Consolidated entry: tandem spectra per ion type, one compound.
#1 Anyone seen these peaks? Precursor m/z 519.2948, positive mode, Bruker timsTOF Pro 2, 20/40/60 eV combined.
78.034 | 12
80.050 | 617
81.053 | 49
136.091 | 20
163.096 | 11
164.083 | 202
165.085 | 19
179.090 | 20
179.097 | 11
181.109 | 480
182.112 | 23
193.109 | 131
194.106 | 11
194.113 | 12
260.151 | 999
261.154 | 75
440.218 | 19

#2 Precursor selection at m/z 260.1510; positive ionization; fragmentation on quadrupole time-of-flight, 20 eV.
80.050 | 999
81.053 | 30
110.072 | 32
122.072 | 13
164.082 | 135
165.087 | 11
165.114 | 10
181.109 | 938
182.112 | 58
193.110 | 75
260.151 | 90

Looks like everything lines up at 259.1438 from 519.2948 as [2M+H]+; 259.1437 from 260.1510 as [M+H]+ neutral.
1. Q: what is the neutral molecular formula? C13H17N5O
2. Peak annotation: from the [M+H]+ precursor, 193.110 C9H13N4O+; 181.109 C8H13N4O+; 164.082 C8H10N3O+; 110.072 C5H8N3+; 80.050 C5H6N+
3. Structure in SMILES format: Cn1cc(N2CCC(NCc3cc[nH]c3)C2=O)cn1
